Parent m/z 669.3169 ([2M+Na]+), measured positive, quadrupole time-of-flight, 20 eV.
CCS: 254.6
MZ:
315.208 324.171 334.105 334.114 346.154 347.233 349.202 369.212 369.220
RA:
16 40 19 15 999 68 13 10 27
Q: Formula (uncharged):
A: C19H21N3O2
Q: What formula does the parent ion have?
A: C38H42N6NaO4+
